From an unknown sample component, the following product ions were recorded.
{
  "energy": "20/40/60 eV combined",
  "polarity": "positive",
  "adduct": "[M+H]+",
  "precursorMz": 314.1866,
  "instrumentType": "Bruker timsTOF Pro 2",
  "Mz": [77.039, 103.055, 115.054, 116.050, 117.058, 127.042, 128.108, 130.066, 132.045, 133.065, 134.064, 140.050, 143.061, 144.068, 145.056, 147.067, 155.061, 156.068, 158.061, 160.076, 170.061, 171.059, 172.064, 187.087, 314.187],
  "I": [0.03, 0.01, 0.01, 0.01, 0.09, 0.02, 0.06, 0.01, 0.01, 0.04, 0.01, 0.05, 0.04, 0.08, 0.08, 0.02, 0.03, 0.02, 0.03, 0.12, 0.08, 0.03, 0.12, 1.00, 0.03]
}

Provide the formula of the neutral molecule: C18H23N3O2. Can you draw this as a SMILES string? COc1ccc(-c2n[nH]cc2CN2CCOC(C3CC3)C2)cc1.
